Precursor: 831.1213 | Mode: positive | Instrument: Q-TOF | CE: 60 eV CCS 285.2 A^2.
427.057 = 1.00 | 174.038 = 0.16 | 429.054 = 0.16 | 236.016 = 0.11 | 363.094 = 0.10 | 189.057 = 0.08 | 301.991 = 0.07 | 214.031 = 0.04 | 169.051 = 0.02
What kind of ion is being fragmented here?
[2M+Na]+
Identify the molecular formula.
C19H17FN2O3S2
Resolved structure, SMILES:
O=C(CS(=O)(=O)Cc1csc(-c2ccccc2)n1)NCc1ccccc1F
Name:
N-[(2-fluorophenyl)methyl]-2-[(2-phenyl-1,3-thiazol-4-yl)methanesulfonyl]acetamide
